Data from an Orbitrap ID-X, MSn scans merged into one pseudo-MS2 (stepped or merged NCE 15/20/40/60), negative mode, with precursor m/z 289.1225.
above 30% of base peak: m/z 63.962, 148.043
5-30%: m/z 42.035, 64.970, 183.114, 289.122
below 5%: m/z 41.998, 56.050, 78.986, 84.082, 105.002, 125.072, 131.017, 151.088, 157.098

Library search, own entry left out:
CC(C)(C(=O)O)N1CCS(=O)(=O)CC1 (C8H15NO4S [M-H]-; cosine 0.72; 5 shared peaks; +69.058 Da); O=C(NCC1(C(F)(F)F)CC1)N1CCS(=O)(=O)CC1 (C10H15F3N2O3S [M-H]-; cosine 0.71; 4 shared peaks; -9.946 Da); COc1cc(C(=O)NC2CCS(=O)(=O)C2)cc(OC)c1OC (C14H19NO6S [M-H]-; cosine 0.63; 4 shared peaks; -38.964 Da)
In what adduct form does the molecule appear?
[M-H]-
Formulas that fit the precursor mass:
C12H22N2O4S (-0.9 ppm), C15H18F4O (+1.4 ppm), C13H23FN2S2 (+3.8 ppm), C14H23ClO4 (+4.4 ppm); 12 CHNOPSFCl formulas within 5 ppm
Composition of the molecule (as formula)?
C12H22N2O4S
Formula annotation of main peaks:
183.114 C9H15N2O2-; 148.043 C5H10NO2S-; 63.962 O2S-
What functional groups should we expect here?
sulfone, methoxy, urea
SMILES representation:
S1(=O)(=O)CCN(C(=O)NCC2(OC)CCC2)C(C)C1
